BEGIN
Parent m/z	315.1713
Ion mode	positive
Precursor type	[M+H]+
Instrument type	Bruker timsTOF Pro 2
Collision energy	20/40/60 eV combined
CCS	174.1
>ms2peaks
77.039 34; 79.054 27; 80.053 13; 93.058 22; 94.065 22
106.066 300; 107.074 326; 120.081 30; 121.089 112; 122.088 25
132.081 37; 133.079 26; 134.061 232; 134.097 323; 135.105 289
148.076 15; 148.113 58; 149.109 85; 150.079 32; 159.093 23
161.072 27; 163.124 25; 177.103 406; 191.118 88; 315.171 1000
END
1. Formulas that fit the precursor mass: C18H22N2O3 (+3.1 ppm), C13H23ClN6O (+5.8 ppm), C18H25ClF2 (+8.7 ppm); 36 CHNOPSFCl formulas within 10 ppm
2. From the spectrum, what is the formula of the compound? C18H22N2O3
3. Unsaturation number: 9
4. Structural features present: amide, methoxy, benzene ring, pyridine
5. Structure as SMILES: COc1ccccc1OC(C)CNC(=O)c1ccc(C)nc1C
